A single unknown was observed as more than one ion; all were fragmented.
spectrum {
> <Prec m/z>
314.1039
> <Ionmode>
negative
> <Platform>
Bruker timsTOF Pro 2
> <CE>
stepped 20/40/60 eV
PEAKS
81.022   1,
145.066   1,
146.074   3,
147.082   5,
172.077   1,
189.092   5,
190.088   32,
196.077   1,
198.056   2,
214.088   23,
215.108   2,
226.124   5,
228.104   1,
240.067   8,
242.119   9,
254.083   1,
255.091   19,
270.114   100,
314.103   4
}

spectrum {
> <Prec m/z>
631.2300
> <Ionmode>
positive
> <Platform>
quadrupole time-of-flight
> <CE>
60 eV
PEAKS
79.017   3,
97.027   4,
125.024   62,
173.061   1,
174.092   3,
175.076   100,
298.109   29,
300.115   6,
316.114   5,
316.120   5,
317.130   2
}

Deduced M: 315.1112 from 314.1039 as [M-H]-, 315.1114 from 631.2300 as [2M+H]+.
Formula: C17H17NO5
Fragments: from the [2M+H]+ precursor, 316.120 C17H18NO5+, 298.109 C17H16NO4+, 175.076 C11H11O2+, 125.024 C6H5O3+, 97.027 C5H5O2+
Smiles: CC1(C)Cc2ccc(C(=O)NCc3ccc(C(=O)O)o3)cc2O1
